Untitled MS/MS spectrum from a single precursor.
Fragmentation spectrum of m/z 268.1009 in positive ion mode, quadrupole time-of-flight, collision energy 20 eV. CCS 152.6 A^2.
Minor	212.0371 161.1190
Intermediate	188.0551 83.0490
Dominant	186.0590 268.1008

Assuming [M+H]+, what neutral mass results? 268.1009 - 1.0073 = 267.0936 Da.
Candidate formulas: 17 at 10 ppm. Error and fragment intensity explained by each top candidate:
C13H17NO3S +2.7 ppm, 100%
C7H18N5O2PS +6.5 ppm, 100%
C11H14FN5S -6.6 ppm, 99%
Same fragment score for C13H17NO3S and C7H18N5O2PS; reported formula C13H17NO3S (error +2.7 ppm, RDBE 6).
Annotated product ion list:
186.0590 C8H12NO2S+, loss of C5H6O
83.0490 C5H7O+, loss of C8H11NO2S
The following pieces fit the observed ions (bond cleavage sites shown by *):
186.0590 *N(C)c1ccccc1S(C)(=O)=O
83.0490 *C(=O)CCC=C
Formula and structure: C13H17NO3S; C=CCCC(=O)N(C)c1ccccc1S(C)(=O)=O
